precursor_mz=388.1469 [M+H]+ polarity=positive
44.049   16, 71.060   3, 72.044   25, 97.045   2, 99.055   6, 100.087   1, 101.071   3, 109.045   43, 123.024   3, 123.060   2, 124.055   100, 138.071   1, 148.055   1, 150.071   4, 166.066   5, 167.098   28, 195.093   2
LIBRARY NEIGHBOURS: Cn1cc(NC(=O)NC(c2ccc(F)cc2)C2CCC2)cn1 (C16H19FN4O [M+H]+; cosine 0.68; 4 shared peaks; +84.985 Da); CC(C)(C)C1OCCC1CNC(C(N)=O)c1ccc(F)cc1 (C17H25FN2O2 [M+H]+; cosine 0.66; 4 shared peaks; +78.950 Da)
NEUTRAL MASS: 387.1394
FORMULA: C20H19F2N3O3
PRECURSOR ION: C20H20F2N3O3+
FRAGMENTS: 167.098 C9H12FN2+, 124.055 C7H7FN+, 109.045 C7H6F+, 72.044 C3H6NO+, 44.049 C2H6N+
DIAGNOSTIC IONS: 109.045 = fluorobenzyl
SMILES: O=C(Cc1cccc(F)c1)NCC(=O)N1CCNC(=O)C1c1ccccc1F
NAME: 2-(3-fluorophenyl)-N-{2-[2-(2-fluorophenyl)-3-oxopiperazin-1-yl]-2-oxoethyl}acetamide
INSTRUMENT: Orbitrap ID-X
COLLISION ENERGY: 60% (normalized)
